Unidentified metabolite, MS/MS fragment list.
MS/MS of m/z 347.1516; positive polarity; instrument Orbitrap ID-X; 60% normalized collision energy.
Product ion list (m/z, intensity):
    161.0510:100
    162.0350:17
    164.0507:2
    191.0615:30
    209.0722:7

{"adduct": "[M+H]+", "formula": "C17H19FN4O3", "smiles": "CC(=O)N1CCN(C(=O)Cn2cnc3cc(F)c(C)cc3c2=O)CC1"}
